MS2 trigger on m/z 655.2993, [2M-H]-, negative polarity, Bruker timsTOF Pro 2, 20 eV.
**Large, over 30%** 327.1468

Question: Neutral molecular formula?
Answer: C17H20N4O3
